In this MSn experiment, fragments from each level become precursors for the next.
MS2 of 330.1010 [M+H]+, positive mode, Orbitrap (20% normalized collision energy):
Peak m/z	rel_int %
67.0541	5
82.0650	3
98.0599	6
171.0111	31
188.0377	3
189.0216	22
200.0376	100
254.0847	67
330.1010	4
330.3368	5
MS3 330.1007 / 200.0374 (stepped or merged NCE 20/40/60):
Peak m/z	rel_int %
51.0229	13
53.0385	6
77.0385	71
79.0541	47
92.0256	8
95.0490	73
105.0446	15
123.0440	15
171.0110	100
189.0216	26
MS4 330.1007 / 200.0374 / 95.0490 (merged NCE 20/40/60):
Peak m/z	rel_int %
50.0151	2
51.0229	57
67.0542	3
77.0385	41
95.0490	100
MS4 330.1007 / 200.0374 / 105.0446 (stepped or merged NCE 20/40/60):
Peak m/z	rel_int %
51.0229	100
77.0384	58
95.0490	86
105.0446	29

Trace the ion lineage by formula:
C14H20NO6S+, minus C6H10O3 gives C8H10NO3S+, minus C2H3NO2S gives C6H7O+
{"formula": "C14H19NO6S", "smiles": "C1CN(S(=O)(=O)c2ccccc2OC)CCC1OCC(=O)O"}
